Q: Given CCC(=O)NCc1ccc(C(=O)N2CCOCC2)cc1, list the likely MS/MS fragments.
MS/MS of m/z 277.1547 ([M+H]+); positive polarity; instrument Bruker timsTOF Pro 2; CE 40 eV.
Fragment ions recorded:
77.0389[7] = C6H5+; 79.0545[14] = C6H7+; 86.0602[5] = C4H8NO+; 89.0390[22] = C7H5+; 91.0546[100] = C7H7+; 105.0339[16] = C7H5O+; 105.0704[15]; 106.0656[49] = C7H8N+
107.0493[8] = C7H7O+; 116.0499[13] = C8H6N+; 118.0419[21] = C8H6O+; 130.0651[5] = C9H8N+; 132.0811[6] = C9H10N+; 134.0607[95] = C8H8NO+; 160.0755[10] = C10H10NO+; 161.0603[25] = C10H9O2+
162.0916[11] = C10H12NO+; 176.1075[45] = C11H14NO+; 190.0867[88] = C11H12NO2+; 204.1026[14] = C12H14NO2+
CCS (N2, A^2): 170.0
